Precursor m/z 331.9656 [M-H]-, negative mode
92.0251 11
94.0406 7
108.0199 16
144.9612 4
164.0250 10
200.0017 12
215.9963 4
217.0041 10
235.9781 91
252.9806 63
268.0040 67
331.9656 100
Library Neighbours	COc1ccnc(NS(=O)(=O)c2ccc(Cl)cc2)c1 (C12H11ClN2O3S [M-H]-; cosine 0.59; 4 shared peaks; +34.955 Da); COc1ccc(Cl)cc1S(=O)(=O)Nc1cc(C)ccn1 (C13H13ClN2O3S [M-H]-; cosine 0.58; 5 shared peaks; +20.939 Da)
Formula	C11H9Cl2N3O3S
Fragments	144.9612 C6H3Cl2-; 108.0199 C4H2N3O-; 94.0406 C4H4N3-; 92.0251 C4H2N3-
Smiles	n1ccnc(NS(=O)(=O)c2cccc(Cl)c2Cl)c1OC
Instrument	Orbitrap ID-X
Collision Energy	stepped or merged NCE 15/20/60
